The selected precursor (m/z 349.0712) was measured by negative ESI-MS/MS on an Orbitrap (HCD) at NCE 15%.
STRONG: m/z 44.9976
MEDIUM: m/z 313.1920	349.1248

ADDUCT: [M+HCOO]-
NEUTRAL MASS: 304.0727
FORMULA: C14H13ClN4O2
GROUPS: methoxy; benzene ring; furan; aryl chloride
NAME: N-[[5-(3-chloro-4-methoxyphenyl)furan-2-yl]methyl]-1,2,4-triazol-4-amine
SMILES: COc1ccc(-c2ccc(CNn3cnnc3)o2)cc1Cl
